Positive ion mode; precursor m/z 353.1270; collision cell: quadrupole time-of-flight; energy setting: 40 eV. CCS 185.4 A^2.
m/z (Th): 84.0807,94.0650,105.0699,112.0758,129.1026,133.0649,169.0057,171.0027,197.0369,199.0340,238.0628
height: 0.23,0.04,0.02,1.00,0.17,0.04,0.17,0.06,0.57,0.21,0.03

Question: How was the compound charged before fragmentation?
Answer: [M+H]+
Question: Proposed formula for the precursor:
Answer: C17H22ClN2O4+
Question: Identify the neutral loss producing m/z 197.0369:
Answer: C7H12N2O2
Question: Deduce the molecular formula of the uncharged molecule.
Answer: C17H21ClN2O4
Question: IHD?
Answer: 8
Question: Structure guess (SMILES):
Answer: NC(=O)C1CCN(C(=O)Cc2cc(Cl)c3c(c2)OCCCO3)CC1
